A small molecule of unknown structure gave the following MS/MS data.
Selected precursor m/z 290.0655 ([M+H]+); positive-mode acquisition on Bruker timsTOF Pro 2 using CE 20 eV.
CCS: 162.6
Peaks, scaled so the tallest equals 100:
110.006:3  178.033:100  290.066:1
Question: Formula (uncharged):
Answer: C15H12FNO2S
Question: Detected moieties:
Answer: benzene ring; thiophene; aryl fluoride
Question: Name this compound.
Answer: 4-[(2-fluorophenoxy)methyl]-5-methyl-2-(thiophen-2-yl)-1,3-oxazole
Question: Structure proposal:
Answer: Cc1oc(-c2cccs2)nc1COc1ccccc1F
